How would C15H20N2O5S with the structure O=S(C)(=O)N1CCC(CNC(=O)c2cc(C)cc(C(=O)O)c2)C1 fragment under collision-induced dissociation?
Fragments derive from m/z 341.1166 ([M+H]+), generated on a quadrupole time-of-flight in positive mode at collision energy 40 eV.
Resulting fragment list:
77.0389 5 C6H5+
79.0539 8 C6H7+
82.0652 7 C5H8N+
107.0494 4 C7H7O+
135.0444 40 C8H7O2+
147.0443 10 C9H7O2+
163.0393 100 C9H7O3+
323.1049 6 C15H19N2O4S+
